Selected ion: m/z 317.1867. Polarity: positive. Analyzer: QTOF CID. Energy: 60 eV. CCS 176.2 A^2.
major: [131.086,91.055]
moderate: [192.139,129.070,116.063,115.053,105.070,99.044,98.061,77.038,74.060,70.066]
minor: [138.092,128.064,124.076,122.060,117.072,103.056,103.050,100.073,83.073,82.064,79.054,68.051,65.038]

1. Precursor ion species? [M+H]+
2. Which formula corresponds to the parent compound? C18H24N2O3
3. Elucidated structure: CN1CC(C(=O)N2CCOC(CCc3ccccc3)C2)CC1=O
